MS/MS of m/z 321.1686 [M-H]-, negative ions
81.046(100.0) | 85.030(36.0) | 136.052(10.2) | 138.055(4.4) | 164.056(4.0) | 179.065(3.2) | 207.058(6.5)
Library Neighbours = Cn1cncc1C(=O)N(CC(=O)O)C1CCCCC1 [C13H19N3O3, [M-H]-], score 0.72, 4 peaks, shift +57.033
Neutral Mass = 322.1753
Formula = C14H22N6O3
Fragments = 164.056 C6H6N5O-; 138.055 C7H8NO2-; 85.030 C4H5O2-; 81.046 C4H5N2-
Smiles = CC1CN(C(=O)NCc2nnnn2C2CC2)CC2(CCOC2)O1
Instrument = Bruker timsTOF Pro 2
Collision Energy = 40 eV
Ccs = 178.1
